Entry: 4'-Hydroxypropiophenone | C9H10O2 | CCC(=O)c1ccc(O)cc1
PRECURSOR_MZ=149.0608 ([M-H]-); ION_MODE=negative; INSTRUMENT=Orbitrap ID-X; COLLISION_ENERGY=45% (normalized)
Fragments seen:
92.0264|100%[C6H4O-] 93.0342|38%[C6H5O-] 108.0213|34% 95.0135|18% 120.0214|16%[C7H4O2-] 149.0605|14%[C9H9O2-] 82.0057|4% 41.0029|2%[C2HO-]
